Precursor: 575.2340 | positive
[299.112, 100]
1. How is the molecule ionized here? [2M+Na]+
2. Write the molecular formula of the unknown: C13H16N4O3
3. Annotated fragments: 299.112 C13H16N4NaO3+
4. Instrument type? Bruker timsTOF Pro 2
5. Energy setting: stepped 20/40/60 eV
6. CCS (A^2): 223.8
